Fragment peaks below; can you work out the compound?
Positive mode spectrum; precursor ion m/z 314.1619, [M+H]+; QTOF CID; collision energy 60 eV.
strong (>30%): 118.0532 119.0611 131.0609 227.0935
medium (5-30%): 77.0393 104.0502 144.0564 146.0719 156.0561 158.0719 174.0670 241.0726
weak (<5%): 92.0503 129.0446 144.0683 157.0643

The [M+H]+ assignment implies a neutral mass of 314.1619 - 1.0073 = 313.1546 Da.
For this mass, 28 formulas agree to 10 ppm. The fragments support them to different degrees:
C16H19N5O2 +2.4 ppm, 100%
C14H24N3O3P -2.9 ppm, 79%
C11H20ClN9 +5.1 ppm, 88%
C11H17F2N9 -9.2 ppm, 81%
Consensus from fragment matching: C16H19N5O2 (+2.4 ppm error, RDBE 10).
Top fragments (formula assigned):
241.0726 C12H9N4O2+, loss of C4H11N
227.0935 C12H11N4O+, loss of C4H9NO
131.0609 C8H7N2+, loss of C8H13N3O2
129.0446 C8H5N2+, loss of C8H15N3O2
119.0611 C7H7N2+, loss of C9H13N3O2
118.0532 C7H6N2+, loss of C9H14N3O2
77.0393 C6H5+, loss of C10H15N5O2; phenyl
On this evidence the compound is 2-{3-[(1H-1,3-benzodiazol-1-yl)methyl]-1,2,4-oxadiazol-5-yl}-4-methylpentanamide (C16H19N5O2), SMILES CC(C)CC(C(N)=O)c1nc(Cn2cnc3ccccc32)no1.
Mirror-image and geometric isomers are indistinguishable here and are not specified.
